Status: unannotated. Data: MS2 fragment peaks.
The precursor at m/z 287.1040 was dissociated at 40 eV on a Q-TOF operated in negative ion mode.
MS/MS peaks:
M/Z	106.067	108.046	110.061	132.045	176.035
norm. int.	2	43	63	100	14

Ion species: [M-H]-
What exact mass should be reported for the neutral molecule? 288.1110
Fragment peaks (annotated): 176.035 C9H6NO3-; 132.045 C8H6NO-; 110.061 C6H8NO-; 108.046 C6H6NO-
Formula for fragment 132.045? C8H6NO-
Which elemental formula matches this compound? C15H16N2O4
rdbe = 9
Assigned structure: Cc1ccc(NC(=O)C2(C#N)CCOCC2)cc1C(=O)O
